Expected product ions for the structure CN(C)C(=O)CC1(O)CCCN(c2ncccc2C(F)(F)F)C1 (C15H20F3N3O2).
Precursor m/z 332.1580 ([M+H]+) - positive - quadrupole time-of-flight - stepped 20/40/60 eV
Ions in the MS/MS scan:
72.0445 (rel. int. 18) "C3H6NO+"
128.0312 (rel. int. 32) "C6H4F2N+"
140.1076 (rel. int. 13) "C8H14NO+"
152.1078 (rel. int. 9)
155.0422 (rel. int. 9)
175.0483 (rel. int. 22) "C7H6F3N2+"
201.0828 (rel. int. 11)
221.0892 (rel. int. 7)
241.0954 (rel. int. 95) "C12H12F3N2+"
269.0896 (rel. int. 6) "C13H12F3N2O+"
314.1479 (rel. int. 100) "C15H19F3N3O+"
332.1585 (rel. int. 42) "C15H21F3N3O2+"
CCS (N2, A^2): 165.6
